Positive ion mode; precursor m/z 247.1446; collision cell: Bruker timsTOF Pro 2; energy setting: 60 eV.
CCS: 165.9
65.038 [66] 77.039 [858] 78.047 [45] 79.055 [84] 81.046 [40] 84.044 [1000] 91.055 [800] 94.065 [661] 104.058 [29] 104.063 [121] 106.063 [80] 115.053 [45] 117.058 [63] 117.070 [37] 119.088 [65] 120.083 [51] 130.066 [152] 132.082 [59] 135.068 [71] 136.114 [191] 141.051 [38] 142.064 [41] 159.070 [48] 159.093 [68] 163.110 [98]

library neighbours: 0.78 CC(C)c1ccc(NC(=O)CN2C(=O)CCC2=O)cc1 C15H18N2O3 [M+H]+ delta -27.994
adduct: [M+H]+
candidate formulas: C14H18N2O2 (+2.0 ppm), C11H19FN2O3 (-2.6 ppm), C13H23ClO2 (-5.4 ppm); 8 CHNOPSFCl formulas within 10 ppm
formula: C14H18N2O2
fragments: 91.055 C7H7+, 84.044 C4H6NO+, 77.039 C6H5+
diagnostic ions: 91.055 = benzyl/tropylium, 77.039 = phenyl
name: 5-oxo-N-[3-(propan-2-yl)phenyl]pyrrolidine-2-carboxamide
smiles: CC(C)c1cccc(NC(=O)C2CCC(=O)N2)c1
